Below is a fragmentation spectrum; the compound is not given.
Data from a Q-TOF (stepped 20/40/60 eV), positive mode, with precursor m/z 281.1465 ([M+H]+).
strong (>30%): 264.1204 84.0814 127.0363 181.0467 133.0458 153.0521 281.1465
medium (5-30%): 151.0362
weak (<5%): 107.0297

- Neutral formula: C15H18F2N2O
- Structure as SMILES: NC1CCCN(C(=O)C2CC2c2cc(F)ccc2F)C1
